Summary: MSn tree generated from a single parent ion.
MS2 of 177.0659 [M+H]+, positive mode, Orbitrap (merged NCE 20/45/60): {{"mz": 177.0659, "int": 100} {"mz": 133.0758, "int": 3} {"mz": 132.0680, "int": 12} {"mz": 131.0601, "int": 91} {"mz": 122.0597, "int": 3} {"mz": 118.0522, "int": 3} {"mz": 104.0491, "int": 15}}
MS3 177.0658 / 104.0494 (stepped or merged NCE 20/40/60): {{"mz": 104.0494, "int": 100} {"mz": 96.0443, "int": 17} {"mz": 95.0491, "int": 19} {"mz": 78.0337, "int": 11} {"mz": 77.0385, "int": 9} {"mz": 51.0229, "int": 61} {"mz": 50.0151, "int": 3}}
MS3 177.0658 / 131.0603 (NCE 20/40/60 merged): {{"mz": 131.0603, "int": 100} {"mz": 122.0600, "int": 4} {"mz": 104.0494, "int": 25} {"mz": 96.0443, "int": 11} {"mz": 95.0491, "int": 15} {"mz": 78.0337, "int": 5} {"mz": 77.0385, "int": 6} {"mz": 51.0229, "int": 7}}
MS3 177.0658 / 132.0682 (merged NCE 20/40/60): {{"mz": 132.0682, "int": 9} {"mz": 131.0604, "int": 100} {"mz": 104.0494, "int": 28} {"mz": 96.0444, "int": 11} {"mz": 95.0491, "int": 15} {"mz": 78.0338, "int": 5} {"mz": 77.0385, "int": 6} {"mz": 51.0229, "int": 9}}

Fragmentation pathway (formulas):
C9H9N2O2+, minus CH2O2 gives C8H7N2+
C9H9N2O2+, minus CHO2 gives C8H8N2+
Formula: C9H8N2O2
Smiles: O=C(O)Cc1c[nH]c2ncccc12
